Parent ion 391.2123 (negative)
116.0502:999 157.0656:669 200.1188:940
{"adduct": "[M-H]-", "formula": "C23H28N4O2", "smiles": "C1CCCN(c2ccc(NC(=O)C(C)N3CCc4ccccc43)c(C(N)=O)c2)C1", "name": "2-[2-(2,3-dihydro-1H-indol-1-yl)propanamido]-5-(piperidin-1-yl)benzamide", "instrument": "Bruker timsTOF Pro 2", "collision_energy": "60 eV", "ccs": "207.4"}
